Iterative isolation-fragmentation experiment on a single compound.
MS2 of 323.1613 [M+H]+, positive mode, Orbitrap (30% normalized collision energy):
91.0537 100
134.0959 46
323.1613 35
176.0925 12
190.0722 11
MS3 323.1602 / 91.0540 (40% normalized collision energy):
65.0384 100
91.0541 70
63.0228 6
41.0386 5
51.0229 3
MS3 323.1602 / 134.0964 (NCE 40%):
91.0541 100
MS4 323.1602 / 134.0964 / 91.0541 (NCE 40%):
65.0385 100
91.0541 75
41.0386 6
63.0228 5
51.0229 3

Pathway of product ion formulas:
C17H19N6O+, minus C10H12N6O gives C7H7+
C17H19N6O+, minus C8H7N5O gives C9H12N+, minus C2H5N gives C7H7+
formula: C17H18N6O
smiles: Cn1ncc2c(N3CCN(Cc4ccccc4)C(=O)C3)ncnc21
